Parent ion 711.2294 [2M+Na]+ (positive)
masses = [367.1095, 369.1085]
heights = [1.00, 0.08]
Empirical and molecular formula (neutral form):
C18H20N2O3S
MS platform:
Bruker timsTOF Pro 2
Energy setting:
20 eV
CCS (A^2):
256.1
